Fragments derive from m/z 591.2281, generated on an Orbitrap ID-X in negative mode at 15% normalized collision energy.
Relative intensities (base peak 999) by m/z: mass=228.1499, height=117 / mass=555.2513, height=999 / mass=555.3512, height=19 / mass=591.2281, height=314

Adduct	[M+Cl]-
Candidate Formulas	C31H33FN6O3 (-2.0 ppm), C33H36F4O3 (-2.4 ppm), C29H46FO3PS2 (-4.1 ppm), C17H39F3N8O7S (-4.9 ppm); 200 CHNOPSFCl formulas within 5 ppm
Formula	C31H33FN6O3
Fragments	555.2513 C31H32FN6O3-; 228.1499 C14H18N3-
Rdbe	18
Class	Azoles / Pyrazoles
Groups	alcohol, urea, benzene ring, pyrazole, aryl fluoride
Name	Pexmetinib
Smiles	Cc1ccc(-n2nc(C(C)(C)C)cc2NC(=O)NCc2cc(F)ccc2Oc2ccc3c(cnn3CCO)c2)cc1
